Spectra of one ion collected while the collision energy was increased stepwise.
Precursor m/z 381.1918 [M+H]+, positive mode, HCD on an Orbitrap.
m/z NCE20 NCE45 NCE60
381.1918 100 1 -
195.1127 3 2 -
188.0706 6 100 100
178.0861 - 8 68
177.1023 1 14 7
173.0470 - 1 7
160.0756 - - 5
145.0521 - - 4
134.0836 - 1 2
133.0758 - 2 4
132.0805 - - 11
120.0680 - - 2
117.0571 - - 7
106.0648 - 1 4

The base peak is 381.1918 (C21H25N4O3+) when the collision energy is low and 188.0706 (C11H10NO2+) when it is high.
Fragments	188.0706 C11H10NO2+, 177.1023 C10H13N2O+, 132.0805 C9H10N+
Formula	C21H24N4O3
Smiles	C1COCCN1c1cccc(CNC(=O)c2ccc3c(c2)NC(=O)C3(C)C)n1
